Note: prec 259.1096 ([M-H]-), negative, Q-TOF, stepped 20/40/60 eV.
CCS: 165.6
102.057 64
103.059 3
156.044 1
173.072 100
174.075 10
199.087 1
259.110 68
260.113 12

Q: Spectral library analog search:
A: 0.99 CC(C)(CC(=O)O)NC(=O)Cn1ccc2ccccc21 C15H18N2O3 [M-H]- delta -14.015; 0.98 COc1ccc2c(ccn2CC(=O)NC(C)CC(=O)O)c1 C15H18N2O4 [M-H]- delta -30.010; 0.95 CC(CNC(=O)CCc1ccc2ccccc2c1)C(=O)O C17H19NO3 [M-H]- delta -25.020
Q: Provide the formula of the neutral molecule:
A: C14H16N2O3
Q: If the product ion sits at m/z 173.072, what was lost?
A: C4H6O2
Q: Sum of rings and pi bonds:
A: 8
Q: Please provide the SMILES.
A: CC(CC(=O)O)NC(=O)Cn1ccc2ccccc21
